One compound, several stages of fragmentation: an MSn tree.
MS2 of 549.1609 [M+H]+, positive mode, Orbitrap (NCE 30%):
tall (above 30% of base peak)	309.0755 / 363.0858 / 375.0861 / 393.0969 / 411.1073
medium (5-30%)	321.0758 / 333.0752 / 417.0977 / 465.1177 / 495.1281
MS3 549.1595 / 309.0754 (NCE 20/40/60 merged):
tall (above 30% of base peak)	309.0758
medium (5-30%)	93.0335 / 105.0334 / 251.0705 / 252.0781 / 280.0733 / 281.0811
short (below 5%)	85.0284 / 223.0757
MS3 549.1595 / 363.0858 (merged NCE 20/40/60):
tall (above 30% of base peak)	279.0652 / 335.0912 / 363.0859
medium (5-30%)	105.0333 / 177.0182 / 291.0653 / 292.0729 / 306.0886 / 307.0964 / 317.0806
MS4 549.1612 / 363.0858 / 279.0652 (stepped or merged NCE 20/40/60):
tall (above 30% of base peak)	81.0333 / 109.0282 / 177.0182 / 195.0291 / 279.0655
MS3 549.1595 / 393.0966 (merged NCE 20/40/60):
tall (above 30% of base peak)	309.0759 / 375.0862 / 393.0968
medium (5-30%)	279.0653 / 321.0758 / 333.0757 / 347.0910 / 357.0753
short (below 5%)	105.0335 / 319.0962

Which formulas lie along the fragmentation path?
C26H29O13+, minus C8H16O8 gives C18H13O5+
C26H29O13+, minus C5H14O7 gives C21H15O6+, minus C4H4O2 gives C17H11O4+
C26H29O13+, minus C4H12O6 gives C22H17O7+
Q: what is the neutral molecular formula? C26H28O13
Class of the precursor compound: Phenylpropanoids and polyketides > Flavonoids
Propose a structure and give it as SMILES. C1(c2c(O)c(C3OCC(O)C(O)C3O)c(O)c3c(=O)cc(-c4ccccc4)oc23)OC(CO)C(O)C(O)C1O
Title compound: Chrysin 6-C-arabinoside 8-C-glucoside
